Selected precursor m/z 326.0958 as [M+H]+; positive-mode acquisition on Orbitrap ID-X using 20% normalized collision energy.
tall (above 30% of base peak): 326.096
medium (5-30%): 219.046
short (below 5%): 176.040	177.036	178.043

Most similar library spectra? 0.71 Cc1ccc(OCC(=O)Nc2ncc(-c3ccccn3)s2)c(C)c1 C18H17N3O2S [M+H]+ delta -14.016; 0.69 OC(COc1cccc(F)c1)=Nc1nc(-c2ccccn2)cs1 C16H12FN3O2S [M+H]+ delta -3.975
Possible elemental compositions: C17H15N3O2S (+0.1 ppm), C8H17FN7O2PS (-0.3 ppm), C10H20F4NO2PS (-1.0 ppm), C11H18Cl2FN5O (+3.9 ppm); 32 CHNOPSFCl formulas within 5 ppm
Assigned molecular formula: C17H15N3O2S
SMILES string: C(Oc1ccccc1C)C(=O)Nc1nc(-c2ccncc2)cs1
